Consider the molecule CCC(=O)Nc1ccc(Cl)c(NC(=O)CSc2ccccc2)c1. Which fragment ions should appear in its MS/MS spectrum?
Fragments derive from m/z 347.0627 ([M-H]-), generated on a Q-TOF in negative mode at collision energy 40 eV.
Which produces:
109.012, 47 [C6H5S-]; 123.027, 4 [C7H7S-]; 141.023, 19 [C6H6ClN2-]; 167.002, 93 [C7H4ClN2O-]; 173.035, 2 [C9H5N2O2-]; 181.017, 2 [C8H6ClN2O-]; 197.049, 20 [C9H10ClN2O-]; 223.028, 100 [C10H8ClN2O2-]; 237.043, 3 [C11H10ClN2O2-]
